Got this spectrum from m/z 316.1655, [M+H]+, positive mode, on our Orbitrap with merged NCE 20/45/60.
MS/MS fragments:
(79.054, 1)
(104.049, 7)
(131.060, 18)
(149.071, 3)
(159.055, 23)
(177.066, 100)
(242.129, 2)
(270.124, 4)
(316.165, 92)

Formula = C17H21N3O3
Smiles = CCOC(=O)C1CCN(C(=O)c2cn3cc(C)ccc3n2)CC1
